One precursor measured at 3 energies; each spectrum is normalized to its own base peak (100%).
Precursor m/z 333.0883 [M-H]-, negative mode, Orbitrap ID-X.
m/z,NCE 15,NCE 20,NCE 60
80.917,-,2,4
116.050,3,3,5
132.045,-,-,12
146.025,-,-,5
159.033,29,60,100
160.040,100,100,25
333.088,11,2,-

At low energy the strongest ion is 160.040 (C9H6NO2-), but at high energy 159.033 (C9H5NO2-) outgrows it.
Question: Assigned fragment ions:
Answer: 160.040 C9H6NO2-; 159.033 C9H5NO2-; 132.045 C8H6NO-
Question: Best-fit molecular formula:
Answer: C19H14N2O4
Question: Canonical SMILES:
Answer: O=C(O)C(Cc1c[nH]c2ccccc12)N1C(=O)c2ccccc2C1=O
